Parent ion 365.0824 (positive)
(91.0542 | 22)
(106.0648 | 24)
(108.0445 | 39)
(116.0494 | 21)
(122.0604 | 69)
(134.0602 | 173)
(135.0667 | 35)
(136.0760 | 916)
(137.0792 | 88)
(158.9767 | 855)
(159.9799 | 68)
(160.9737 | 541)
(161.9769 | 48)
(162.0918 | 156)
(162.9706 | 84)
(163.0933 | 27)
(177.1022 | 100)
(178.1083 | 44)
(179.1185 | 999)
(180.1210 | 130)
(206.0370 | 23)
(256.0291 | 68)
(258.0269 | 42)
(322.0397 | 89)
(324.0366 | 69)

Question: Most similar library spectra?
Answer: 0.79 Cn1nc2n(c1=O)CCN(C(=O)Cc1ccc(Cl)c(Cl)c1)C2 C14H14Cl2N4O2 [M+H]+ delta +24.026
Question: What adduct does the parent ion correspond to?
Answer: [M+H]+
Question: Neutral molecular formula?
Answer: C18H18Cl2N2O2
Question: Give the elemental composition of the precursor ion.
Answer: C18H19Cl2N2O2+
Question: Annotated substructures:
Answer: amide, phenol, aniline nitrogen, benzene ring, piperazine, aryl chloride
Question: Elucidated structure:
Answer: O=C(Cc1ccc(Cl)cc1Cl)N1CCN(c2ccc(O)cc2)CC1
Question: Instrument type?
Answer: Bruker timsTOF Pro 2
Question: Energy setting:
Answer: 40 eV
Question: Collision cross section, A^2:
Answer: 183.1
